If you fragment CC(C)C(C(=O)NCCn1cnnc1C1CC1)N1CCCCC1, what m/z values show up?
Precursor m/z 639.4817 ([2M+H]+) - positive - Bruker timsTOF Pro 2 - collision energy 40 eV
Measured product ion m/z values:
Product m/z    Relative  Annotation
   320.2475         999  C17H30N5O+
   310.1645          31
   211.1833         365
   140.1435         509     C9H18N+
